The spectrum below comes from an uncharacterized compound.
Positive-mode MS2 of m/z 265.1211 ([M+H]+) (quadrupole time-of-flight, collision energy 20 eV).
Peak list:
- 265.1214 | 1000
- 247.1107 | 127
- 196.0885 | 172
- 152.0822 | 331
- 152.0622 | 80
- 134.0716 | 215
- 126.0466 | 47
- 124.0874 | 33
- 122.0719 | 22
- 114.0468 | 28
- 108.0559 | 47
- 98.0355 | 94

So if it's [M+H]+, the molecule itself is 265.1211 - 1.0073 = 264.1138 Da.
20 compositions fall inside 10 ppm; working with C11H13FN6O (+1.3 ppm; RDBE 8).
Fragment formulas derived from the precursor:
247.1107 C11H12FN6+, loss of water (H2O)
196.0885 C9H11FN3O+, loss of C2H3N3
152.0822 C7H10N3O+, loss of C4H4FN3
152.0622 C7H7FN3+, loss of C4H7N3O
134.0716 C7H8N3+, loss of C4H6FN3O
126.0466 C5H5FN3+, loss of C6H9N3O
124.0874 C6H10N3+, loss of C5H4FN3O
108.0559 C5H6N3+, loss of C6H8FN3O
98.0355 C3H4N3O+, loss of C8H10FN3
Structural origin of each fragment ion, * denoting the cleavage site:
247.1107 *C(CCC(*)c1ncn[nH]1)CNc1ncc(F)cn1
196.0885 *C1CCC(CNc2ncc(F)cn2)O1
152.0822 *CC1CCC(c2ncn[nH]2)O1
152.0622 *CC(*)CNc1ncc(F)cn1
Result: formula C11H13FN6O, SMILES Fc1cnc(NCC2CCC(c3ncn[nH]3)O2)nc1
